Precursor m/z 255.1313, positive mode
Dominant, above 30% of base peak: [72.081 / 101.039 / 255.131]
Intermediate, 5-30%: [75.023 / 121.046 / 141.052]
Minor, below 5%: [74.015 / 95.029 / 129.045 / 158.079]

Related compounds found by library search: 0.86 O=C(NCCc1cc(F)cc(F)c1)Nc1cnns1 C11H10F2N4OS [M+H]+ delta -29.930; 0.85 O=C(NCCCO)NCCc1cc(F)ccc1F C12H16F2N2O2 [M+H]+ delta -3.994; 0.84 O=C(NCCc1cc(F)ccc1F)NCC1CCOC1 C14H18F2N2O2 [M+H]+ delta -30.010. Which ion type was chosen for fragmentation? [M+H-H2O]+. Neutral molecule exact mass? 272.1336. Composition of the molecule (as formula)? C13H18F2N2O2. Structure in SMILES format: c1c(F)ccc(F)c1CCNC(=O)NCC(C)(C)O. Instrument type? Bruker timsTOF Pro 2. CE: stepped 20/40/60 eV. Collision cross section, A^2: 153.1.
